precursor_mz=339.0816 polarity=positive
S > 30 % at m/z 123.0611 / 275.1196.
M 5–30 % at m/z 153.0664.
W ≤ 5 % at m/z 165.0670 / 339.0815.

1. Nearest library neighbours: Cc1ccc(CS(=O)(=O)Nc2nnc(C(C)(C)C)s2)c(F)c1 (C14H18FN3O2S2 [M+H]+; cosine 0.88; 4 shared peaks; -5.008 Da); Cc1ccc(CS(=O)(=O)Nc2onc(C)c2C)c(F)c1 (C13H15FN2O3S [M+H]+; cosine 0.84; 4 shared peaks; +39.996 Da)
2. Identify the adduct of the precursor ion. [M+H]+
3. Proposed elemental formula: C15H15FN2O4S
4. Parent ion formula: C15H16FN2O4S+
5. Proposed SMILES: COC(=O)c1ccnc(NS(=O)(=O)Cc2ccc(C)c(F)c2)c1
6. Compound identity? methyl 2-[(3-fluoro-4-methylphenyl)methanesulfonamido]pyridine-4-carboxylate
7. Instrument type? Bruker timsTOF Pro 2
8. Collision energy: 20 eV
9. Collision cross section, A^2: 169.1
